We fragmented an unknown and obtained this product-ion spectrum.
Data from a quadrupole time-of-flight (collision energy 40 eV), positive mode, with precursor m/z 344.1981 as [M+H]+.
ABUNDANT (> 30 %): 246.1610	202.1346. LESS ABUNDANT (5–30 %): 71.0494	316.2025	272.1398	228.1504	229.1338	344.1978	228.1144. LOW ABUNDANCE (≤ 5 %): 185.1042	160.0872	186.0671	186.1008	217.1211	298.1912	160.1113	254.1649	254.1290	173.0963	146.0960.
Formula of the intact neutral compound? C19H25N3O3. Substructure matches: amide, alcohol, benzene ring, pyrazole. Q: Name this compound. N-[1-(2-hydroxyethyl)-3-(4-propylphenyl)-1H-pyrazol-5-yl]oxolane-2-carboxamide. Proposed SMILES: CCCc1ccc(-c2cc(NC(=O)C3CCCO3)n(CCO)n2)cc1.
